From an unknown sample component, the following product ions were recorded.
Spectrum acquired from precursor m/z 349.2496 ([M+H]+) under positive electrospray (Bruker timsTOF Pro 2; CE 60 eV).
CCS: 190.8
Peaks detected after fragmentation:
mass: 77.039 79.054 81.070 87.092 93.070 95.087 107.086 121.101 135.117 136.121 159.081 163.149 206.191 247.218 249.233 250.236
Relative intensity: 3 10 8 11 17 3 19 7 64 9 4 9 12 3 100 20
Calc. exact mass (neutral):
348.2413
Formula, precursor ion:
C20H33N2O3+
Which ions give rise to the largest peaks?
249.233 C16H29N2+; 206.191 C14H24N+; 163.149 C12H19+; 135.117 C10H15+; 107.086 C8H11+; 93.070 C7H9+; 87.092 C4H11N2+; 79.054 C6H7+
What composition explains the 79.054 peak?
C6H7+
Neutral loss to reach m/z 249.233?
C4H4O3
Neutral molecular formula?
C20H32N2O3
Degrees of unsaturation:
6
Substructures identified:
carboxylic acid; amide; tertiary amine; piperazine
Connectivity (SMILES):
CC(C(=O)O)C(=O)N1CCN(CCC23CC4CC(CC(C4)C2)C3)CC1
